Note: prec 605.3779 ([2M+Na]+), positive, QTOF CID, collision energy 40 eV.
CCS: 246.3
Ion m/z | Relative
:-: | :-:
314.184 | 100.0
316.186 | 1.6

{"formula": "C16H25N3O2", "precursor_ion": "C32H50N6NaO4+", "fragments": "314.184 C16H25N3NaO2+"}
